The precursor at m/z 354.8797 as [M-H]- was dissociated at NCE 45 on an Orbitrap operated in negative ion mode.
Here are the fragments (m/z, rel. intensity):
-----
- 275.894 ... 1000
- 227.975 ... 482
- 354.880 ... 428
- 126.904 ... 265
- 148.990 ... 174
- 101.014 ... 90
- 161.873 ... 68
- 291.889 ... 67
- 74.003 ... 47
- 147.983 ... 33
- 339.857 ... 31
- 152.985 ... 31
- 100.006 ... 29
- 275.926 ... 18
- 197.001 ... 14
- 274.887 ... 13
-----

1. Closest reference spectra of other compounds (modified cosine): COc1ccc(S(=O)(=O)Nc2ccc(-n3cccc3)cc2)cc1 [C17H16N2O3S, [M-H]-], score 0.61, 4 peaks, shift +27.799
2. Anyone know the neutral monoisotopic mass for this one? 355.8883
3. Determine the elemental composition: C8H6ClIN2O2S
4. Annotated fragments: 275.894 C7H2ClIN2-, 227.975 C8H5ClN2O2S-, 148.990 C7H2ClN2-, 147.983 C7HClN2-, 126.904 I-
5. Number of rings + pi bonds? 6
6. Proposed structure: CS(=O)(=O)c1nc2cc(I)c(Cl)cc2[nH]1
